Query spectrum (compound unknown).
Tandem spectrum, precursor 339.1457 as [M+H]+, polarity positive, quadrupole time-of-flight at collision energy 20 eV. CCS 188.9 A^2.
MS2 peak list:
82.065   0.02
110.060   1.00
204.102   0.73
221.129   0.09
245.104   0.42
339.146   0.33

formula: C18H18N4O3
smiles: N#Cc1c[nH]c(C(=O)NC2CC(=O)N(CCOc3ccccc3)C2)c1
